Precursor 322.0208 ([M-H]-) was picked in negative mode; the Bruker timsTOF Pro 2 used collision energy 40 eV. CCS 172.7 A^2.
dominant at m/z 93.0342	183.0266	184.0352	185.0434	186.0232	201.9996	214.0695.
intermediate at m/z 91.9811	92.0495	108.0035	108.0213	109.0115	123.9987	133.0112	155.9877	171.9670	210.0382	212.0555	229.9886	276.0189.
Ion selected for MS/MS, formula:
C14H12NO4S2-
Annotate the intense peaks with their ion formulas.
201.9996 C7H8NO2S2-; 185.0434 C12H9S-; 184.0352 C12H8S-; 183.0266 C12H7S-; 171.9670 C6H4O2S2-; 123.9987 C6H4OS-; 109.0115 C6H5S-; 93.0342 C6H5O-
Give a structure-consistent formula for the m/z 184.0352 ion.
C12H8S-
What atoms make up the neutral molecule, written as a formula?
C14H13NO4S2
Anyone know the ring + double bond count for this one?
9
Predicted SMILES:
CNS(=O)(=O)c1ccc(Sc2ccccc2C(=O)O)cc1
